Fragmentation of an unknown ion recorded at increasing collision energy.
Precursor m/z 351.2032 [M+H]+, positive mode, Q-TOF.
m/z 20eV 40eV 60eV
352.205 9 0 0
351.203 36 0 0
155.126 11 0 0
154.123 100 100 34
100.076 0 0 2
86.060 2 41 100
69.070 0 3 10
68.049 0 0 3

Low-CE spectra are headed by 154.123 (C9H16NO+); high-CE spectra are headed by 86.060 (C4H8NO+).
{"fragments": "154.123 C9H16NO+; 86.060 C4H8NO+", "formula": "C17H26N4O4", "smiles": "Cc1noc(COC2CN(C(=O)C3COCCN3CC3CCC3)C2)n1"}
